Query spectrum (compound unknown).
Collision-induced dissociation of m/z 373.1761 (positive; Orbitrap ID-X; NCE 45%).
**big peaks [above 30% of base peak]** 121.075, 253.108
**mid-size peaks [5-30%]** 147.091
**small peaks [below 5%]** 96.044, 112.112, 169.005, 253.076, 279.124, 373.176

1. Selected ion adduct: [M+H]+
2. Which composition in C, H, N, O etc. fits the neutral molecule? C21H20N6O
3. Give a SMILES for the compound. Cc1nc(N2CCN(c3ccccn3)CC2)nc2oc(-c3ccccc3)nc12
4. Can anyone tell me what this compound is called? 1-{7-METHYL-2-PHENYL-[1,3]OXAZOLO[5,4-D]PYRIMIDIN-5-YL}-4-(PYRIDIN-2-YL)PIPERAZINE
